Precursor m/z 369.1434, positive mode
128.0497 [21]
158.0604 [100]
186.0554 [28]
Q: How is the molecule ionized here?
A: [M+H]+
Q: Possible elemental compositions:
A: C15H20F4N2O4 (+0.6 ppm), C15H26ClF5S (-0.7 ppm), C18H19F3N2O3 (+3.7 ppm), C16H24N4O2S2 (+5.6 ppm), C18H25FN2OS2 (-8.4 ppm); 100 CHNOPSFCl formulas within 10 ppm
Q: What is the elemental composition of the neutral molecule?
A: C18H19F3N2O3
Q: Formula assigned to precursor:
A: C18H20F3N2O3+
Q: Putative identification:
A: 2-{2-[4-hydroxy-4-(trifluoromethyl)azepan-1-yl]-2-oxoethyl}-1,2-dihydroisoquinolin-1-one
Q: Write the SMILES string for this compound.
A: O=C(Cn1ccc2ccccc2c1=O)N1CCCC(O)(C(F)(F)F)CC1
Q: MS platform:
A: Bruker timsTOF Pro 2
Q: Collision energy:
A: 40 eV
Q: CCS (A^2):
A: 176.9
